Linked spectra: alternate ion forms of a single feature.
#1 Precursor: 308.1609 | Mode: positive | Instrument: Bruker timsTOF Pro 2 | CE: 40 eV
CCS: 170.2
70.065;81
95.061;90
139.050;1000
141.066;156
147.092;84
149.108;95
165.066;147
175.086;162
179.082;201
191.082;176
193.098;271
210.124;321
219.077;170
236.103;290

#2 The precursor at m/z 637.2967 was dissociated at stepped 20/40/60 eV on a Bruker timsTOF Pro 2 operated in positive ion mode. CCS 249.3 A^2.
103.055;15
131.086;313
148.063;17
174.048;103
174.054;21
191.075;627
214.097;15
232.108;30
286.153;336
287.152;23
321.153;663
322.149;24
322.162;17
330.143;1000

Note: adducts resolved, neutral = 307.1536 from 308.1609 as [M+H]+; 307.1537 from 637.2967 as [2M+Na]+.
From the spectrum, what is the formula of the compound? C15H21N3O4. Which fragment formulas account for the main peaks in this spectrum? from the [2M+Na]+ precursor, 330.143 C15H21N3NaO4+, 286.153 C14H21N3NaO2+, 232.108 C12H14N3O2+. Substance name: 3-{1-[(cyclopropylmethoxy)carbonyl]piperidin-3-yl}-1-methyl-1H-pyrazole-5-carboxylic acid. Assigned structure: Cn1nc(C2CCCN(C(=O)OCC3CC3)C2)cc1C(=O)O.
